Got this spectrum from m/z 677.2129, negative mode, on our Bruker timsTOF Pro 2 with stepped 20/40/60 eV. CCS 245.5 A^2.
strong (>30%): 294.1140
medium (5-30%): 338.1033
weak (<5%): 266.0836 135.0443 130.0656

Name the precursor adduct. [2M-H]-
Which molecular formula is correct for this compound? C19H17NO5
Which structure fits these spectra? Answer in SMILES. c12cc(C(=O)N3Cc4ccccc4C(C(=O)O)C3)ccc1OCCO2
